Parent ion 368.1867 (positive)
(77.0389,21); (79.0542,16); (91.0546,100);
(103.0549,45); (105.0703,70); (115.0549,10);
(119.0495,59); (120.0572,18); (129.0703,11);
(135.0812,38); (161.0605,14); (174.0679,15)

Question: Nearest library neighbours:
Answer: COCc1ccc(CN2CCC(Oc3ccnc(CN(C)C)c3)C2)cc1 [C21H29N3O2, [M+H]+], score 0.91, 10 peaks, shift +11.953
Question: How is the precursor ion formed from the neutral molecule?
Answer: [M+H]+
Question: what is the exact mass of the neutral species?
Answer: 367.1784
Question: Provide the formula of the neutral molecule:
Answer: C22H25NO4
Question: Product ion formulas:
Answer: 119.0495 C8H7O+; 105.0703 C8H9+; 91.0546 C7H7+
Question: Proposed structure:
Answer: COCc1ccc(CNC(=O)C2CC23CCOc2ccc(OC)cc23)cc1
Question: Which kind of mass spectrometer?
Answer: Bruker timsTOF Pro 2
Question: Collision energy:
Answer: 60 eV
Question: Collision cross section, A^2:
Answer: 187.9
